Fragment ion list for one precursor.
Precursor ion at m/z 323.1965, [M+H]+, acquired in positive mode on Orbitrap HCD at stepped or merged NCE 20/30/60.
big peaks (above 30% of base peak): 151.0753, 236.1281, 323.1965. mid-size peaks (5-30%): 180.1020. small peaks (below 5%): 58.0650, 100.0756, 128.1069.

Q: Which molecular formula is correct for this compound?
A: C17H26N2O4
Q: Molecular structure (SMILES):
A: COc1ccc(CC(=O)NCCCN2CCOCC2)cc1OC
